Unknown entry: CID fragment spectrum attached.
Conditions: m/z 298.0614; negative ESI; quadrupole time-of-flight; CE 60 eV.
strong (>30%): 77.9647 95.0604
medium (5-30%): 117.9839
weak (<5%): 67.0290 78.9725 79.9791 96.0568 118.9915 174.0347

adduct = [M-H]-
fragments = 95.0604 C5H7N2-; 77.9647 NO2S-; 67.0290 C3H3N2-
formula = C10H13N5O4S
groups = carboxylic acid, sulfonamide, pyrazole
smiles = n1(CC)cc(S(=O)(=O)Nc2cc(C(=O)O)n(C)n2)cn1
